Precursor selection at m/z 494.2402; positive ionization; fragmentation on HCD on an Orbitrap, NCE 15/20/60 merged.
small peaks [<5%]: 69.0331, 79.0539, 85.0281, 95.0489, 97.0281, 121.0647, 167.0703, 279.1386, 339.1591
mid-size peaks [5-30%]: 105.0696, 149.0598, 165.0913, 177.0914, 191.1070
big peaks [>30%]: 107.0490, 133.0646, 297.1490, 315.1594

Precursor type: [M+NH4]+
Neutral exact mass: 476.2046
Formulas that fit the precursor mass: C19H28N10O3S (-0.6 ppm), C19H38Cl2N2O7 (+1.6 ppm), C25H32O9 (+3.7 ppm); 116 CHNOPSFCl formulas within 5 ppm
So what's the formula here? C25H32O9
Identify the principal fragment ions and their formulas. 315.1594 C19H23O4+, 297.1490 C19H21O3+, 177.0914 C11H13O2+, 133.0646 C9H9O+, 107.0490 C7H7O+
IHD? 10
Classification: Diarylheptanoids / Linear diarylheptanoids
Compound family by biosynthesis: Shikimates and Phenylpropanoids > Diarylheptanoids > Linear diarylheptanoids
Chemical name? 1,7-bis(4-hydroxyphenyl)-5-[(2R,3R,4S,5S,6R)-3,4,5-trihydroxy-6-(hydroxymethyl)oxan-2-yl]oxyheptan-3-one
Proposed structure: O=C(CCc1ccc(O)cc1)CC(CCc1ccc(O)cc1)OC1OC(CO)C(O)C(O)C1O
